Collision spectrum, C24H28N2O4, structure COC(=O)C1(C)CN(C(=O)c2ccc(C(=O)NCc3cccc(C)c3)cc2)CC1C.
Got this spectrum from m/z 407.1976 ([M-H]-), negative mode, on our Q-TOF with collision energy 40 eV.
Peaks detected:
{"ions": [[94.066, 42, "C6H8N-"], [120.044, 43, "C7H6NO-"], [201.117, 84, "C13H15NO-"], [202.123, 323, "C13H16NO-"], [230.114, 26], [231.123, 32], [246.114, 93, "C14H16NO3-"], [260.127, 999, "C15H18NO3-"], [407.194, 85, "C24H27N2O4-"]]}
